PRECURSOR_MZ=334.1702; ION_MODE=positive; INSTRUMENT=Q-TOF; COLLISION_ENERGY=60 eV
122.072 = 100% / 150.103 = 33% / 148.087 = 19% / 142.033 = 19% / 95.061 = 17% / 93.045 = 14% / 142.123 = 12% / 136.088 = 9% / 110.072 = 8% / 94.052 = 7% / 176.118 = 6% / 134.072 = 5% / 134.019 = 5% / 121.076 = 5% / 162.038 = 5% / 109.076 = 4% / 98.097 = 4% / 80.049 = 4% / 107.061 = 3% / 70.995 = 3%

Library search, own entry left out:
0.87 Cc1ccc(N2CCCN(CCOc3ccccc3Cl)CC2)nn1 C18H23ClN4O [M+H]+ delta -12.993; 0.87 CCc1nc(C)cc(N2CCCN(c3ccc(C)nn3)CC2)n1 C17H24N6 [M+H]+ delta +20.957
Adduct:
[M+H]+
Which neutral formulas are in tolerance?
C16H23N5OS (+1.8 ppm), C10H26Cl2FN7 (+5.5 ppm), C10H23ClF3N7 (-7.9 ppm); 34 CHNOPSFCl formulas within 10 ppm
Formula:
C16H23N5OS
Elemental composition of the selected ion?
C16H24N5OS+
Compute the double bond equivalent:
8
Identify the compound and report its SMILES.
COCc1nc(CN2CCCN(c3ccc(C)nn3)CC2)cs1
